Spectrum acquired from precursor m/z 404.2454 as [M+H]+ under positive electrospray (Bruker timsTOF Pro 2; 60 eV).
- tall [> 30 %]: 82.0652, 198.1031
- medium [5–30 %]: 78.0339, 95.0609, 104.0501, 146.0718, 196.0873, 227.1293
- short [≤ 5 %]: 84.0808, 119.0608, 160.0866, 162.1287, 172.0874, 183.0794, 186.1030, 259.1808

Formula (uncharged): C24H29N5O
Q: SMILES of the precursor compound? CCc1cccc(CC)c1NC(=O)CN1CCCC1c1nc(-c2ccccc2)n[nH]1
Title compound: N-(2,6-diethylphenyl)-2-[2-(3-phenyl-1H-1,2,4-triazol-5-yl)pyrrolidin-1-yl]acetamide
